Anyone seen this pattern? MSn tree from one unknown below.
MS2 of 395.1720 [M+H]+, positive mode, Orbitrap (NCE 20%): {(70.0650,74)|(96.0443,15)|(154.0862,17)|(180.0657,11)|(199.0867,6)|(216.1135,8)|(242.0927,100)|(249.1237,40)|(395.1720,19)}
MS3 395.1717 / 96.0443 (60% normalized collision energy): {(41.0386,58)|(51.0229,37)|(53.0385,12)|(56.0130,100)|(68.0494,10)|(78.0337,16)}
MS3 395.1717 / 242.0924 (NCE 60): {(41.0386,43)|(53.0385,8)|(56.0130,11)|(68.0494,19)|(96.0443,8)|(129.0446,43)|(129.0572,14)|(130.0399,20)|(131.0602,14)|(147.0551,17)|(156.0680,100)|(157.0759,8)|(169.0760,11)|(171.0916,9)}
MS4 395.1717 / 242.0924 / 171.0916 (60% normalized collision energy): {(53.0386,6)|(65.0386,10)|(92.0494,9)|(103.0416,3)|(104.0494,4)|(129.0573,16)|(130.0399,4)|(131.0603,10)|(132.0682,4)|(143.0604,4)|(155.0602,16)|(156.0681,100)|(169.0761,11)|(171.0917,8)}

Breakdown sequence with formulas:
C21H23N4O4+, minus C16H17N3O3 gives C5H6NO+
C21H23N4O4+, minus C8H11NO2 gives C13H12N3O2+, minus C2HNO2 gives C11H11N2+
Q: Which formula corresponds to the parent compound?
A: C21H22N4O4
Q: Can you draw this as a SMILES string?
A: COc1cccc(NC(=O)N2CCC(Oc3cnc4ccccc4n3)C2)c1OC
